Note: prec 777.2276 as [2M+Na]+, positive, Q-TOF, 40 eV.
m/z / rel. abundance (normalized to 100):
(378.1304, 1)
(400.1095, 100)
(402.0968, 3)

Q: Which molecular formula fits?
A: C21H19N3O2S
